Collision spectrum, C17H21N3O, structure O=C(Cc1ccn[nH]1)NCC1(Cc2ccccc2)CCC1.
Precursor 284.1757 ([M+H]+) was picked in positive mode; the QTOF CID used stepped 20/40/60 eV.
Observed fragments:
81.0448 | 65; 91.0543 | 100; 109.0399 | 47; 117.0702 | 9; 126.0666 | 26; 159.1174 | 8; 176.1441 | 7; 284.1763 | 58
CCS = 165.4
